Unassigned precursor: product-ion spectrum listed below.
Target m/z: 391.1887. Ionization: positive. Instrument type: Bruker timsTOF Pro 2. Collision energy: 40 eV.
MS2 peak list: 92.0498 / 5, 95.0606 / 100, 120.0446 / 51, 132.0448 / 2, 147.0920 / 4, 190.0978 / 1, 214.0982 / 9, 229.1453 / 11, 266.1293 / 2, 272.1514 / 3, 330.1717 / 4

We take [M+H]+, so the intact neutral weighs 391.1887 - 1.0073 = 390.1814 Da.
10 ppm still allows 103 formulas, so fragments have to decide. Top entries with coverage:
C16H25F3N6S +0.2 ppm, 100%
C18H23FN6O3 -0.4 ppm, 100%
C21H22N6O2 +2.6 ppm, 100%
Coverage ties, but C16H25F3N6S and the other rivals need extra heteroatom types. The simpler C21H22N6O2 is right (+2.6 ppm; RDBE 14).
Fragment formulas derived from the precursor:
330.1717 C20H20N5+, loss of CH3NO2
214.0982 C12H12N3O+, loss of C9H11N3O
147.0920 C9H11N2+, loss of C12H12N4O2
120.0446 C7H6NO+, loss of C14H17N5O
95.0606 C5H7N2+, loss of C16H16N4O2
92.0498 C6H6N+, loss of C15H17N5O2
Which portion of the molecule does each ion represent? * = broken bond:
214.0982 *C(=O)c1ccc(NCc2nccn2C)cc1
95.0606 *Cc1nccn1C
92.0498 *Nc1ccc(*)cc1
The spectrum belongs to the C21H22N6O2 compound Cn1ccnc1CNc1ccc(C(=O)Nc2ccc3c(c2)N(C(N)=O)CC3)cc1.
